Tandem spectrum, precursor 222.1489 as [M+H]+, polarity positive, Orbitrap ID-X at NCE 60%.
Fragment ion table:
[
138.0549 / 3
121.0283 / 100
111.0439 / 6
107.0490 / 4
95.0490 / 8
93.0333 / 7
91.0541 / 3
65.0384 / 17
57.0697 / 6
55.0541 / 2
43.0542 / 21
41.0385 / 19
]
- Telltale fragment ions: 57.0697 = butyl cation
- Which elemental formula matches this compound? C13H19NO2
- Rings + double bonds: 5
- What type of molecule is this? Phenol ethers
- Best-matching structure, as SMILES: CCCCCCOc1ccccc1C(N)=O
- What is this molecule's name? exalamide
